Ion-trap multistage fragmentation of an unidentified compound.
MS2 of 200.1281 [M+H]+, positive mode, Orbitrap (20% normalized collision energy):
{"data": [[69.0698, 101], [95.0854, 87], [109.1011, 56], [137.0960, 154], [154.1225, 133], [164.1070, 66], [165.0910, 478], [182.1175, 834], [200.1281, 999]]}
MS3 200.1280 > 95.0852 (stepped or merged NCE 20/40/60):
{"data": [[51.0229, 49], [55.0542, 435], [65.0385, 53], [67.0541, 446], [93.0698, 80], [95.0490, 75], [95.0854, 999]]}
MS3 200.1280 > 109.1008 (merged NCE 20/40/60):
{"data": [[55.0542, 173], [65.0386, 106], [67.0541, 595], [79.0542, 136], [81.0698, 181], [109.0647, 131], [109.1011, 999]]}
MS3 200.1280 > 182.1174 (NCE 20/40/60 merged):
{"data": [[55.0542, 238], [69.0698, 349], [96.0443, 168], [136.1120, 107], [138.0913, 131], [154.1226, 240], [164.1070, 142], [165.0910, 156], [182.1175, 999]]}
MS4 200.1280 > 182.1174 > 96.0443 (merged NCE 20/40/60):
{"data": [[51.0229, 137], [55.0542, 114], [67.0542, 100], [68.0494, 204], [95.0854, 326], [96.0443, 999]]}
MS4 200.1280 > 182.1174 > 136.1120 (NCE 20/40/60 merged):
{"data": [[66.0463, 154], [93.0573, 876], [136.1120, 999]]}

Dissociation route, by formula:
C10H18NO3+ -(C3H7NO3)-> C7H11+
C10H18NO3+ -(C2H5NO3)-> C8H13+
C10H18NO3+ -(H2O)-> C10H16NO2+ -(C5H10O)-> C5H6NO+
C10H18NO3+ -(H2O)-> C10H16NO2+ -(CH2O2)-> C9H14N+
1. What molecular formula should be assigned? C10H17NO3
2. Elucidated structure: CC(C)CC1CC(C(=O)O)CC(=O)N1
